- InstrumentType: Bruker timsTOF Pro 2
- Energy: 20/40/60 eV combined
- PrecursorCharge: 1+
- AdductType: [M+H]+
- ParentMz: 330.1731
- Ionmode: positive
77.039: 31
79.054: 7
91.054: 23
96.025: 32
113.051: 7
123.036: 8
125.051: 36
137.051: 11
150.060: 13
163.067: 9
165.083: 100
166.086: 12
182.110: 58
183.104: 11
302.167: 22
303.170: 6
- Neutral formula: C17H20FN5O
- State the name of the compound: 3-[3-(but-3-yn-1-yl)-3H-diazirin-3-yl]-N-[1-(3-fluoropyridin-2-yl)pyrrolidin-3-yl]propanamide
- Enter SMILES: C#CCCC1(CCC(=O)NC2CCN(c3ncccc3F)C2)N=N1
